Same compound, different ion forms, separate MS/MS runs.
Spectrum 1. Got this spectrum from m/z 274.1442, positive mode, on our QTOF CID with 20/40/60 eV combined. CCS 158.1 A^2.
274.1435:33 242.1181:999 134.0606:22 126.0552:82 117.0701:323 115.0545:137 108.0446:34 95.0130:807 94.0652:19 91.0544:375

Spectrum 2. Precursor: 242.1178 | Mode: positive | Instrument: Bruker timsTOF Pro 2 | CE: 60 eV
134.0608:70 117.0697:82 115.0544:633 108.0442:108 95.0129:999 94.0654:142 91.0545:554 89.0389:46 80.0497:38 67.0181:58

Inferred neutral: 273.1369 from 274.1442 as [M+H]+, 273.1367 from 242.1178 as [M+H-CH3OH]+
{"formula": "C16H19NO3", "fragments": "from the [M+H-CH3OH]+ precursor, 115.0544 C9H7+, 108.0442 C6H6NO+, 95.0129 C5H3O2+, 94.0654 C6H8N+, 91.0545 C7H7+", "smiles": "COCC(Cc1ccccc1)N(C)C(=O)c1ccoc1", "name": "N-(1-methoxy-3-phenylpropan-2-yl)-N-methylfuran-3-carboxamide"}
